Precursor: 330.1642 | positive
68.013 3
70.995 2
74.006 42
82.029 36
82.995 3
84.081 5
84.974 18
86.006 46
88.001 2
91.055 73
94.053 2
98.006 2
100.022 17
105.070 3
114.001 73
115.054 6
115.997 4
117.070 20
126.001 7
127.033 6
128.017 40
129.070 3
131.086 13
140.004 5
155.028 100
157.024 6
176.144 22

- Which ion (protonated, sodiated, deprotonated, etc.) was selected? [M+H]+
- Neutral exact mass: 329.1562
- Provide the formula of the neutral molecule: C18H23N3OS
- Key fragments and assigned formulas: 155.028 C6H7N2OS+, 128.017 C5H6NOS+, 91.055 C7H7+
- Detected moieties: amide, benzene ring, piperidine
- SMILES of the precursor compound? CNc1snc(C)c1C(=O)N1CCC(Cc2ccccc2)CC1
- What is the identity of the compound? 4-(4-benzylpiperidine-1-carbonyl)-N,3-dimethyl-1,2-thiazol-5-amine
- Instrument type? Bruker timsTOF Pro 2
- Energy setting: 60 eV
- CCS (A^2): 184.4
